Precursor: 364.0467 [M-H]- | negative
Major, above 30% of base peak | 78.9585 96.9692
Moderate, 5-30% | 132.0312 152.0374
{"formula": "C10H13FN5O7P", "precursor_ion": "C10H12FN5O7P-", "class": "Nucleosides, nucleotides, and analogues > Purine nucleotides > Purine ribonucleotides", "smiles": "c1nc2c(N)nc(F)nc2n1C1OC(COP(=O)(O)O)C(O)C1O", "name": "fludarabine phosphate", "instrument": "Orbitrap ID-X", "collision_energy": "NCE 60%"}
